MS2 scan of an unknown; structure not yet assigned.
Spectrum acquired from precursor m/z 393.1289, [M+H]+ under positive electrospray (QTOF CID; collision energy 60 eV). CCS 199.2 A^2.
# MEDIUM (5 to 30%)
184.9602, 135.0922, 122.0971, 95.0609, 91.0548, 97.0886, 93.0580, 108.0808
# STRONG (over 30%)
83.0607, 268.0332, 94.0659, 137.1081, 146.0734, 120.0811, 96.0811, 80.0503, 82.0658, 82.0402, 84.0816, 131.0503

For [M+H]+ the neutral molecule weighs 393.1289 - 1.0073 = 392.1216.
The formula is C18H25BrN4O (+1.1 ppm, RDBE 8).
Which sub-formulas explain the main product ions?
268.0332 C12H15BrNO+, loss of C6H11N3
146.0734 C8H8N3+, loss of C10H18BrNO
131.0503 C9H7O+, loss of C9H19BrN4
96.0811 C6H10N+, loss of C12H16BrN3O
94.0659 C6H8N+, loss of C12H18BrN3O
84.0816 C5H10N+, loss of C13H16BrN3O; tetrahydropyridinium (piperidine type)
82.0658 C5H8N+, loss of C13H18BrN3O
82.0402 C3H4N3+, loss of C15H22BrNO
80.0503 C5H6N+, loss of C13H20BrN3O
Observed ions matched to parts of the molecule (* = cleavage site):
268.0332 *CN1CCC(Oc2cccc(Br)c2)CC1
96.0811 *CN1CCC(*)CC1
94.0659 *CN1CCC(*)CC1
84.0816 *C1CCN(*)CC1
Answer: C18H25BrN4O, CC(C)(C)n1cc(CN2CCC(Oc3cccc(Br)c3)CC2)nn1
